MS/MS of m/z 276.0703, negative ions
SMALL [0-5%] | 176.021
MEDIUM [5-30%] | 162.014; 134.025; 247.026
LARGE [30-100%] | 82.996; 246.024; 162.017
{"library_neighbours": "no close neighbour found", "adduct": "[M-H]-", "candidate_formulas": "C14H15NO3S (+1.1 ppm), C11H16FNO4S (-3.0 ppm), C8H16N5O2PS (+4.9 ppm), C11H13F2NO5 (+5.0 ppm), C7H12FN7O2S (+6.7 ppm); 30 CHNOPSFCl formulas within 10 ppm", "formula": "C14H15NO3S", "name": "N-(4,5-dimethoxy-2-methylphenyl)thiophene-2-carboxamide", "smiles": "COc1cc(C)c(NC(=O)c2cccs2)cc1OC", "instrument": "Bruker timsTOF Pro 2", "collision_energy": "40 eV", "ccs": "165.4"}
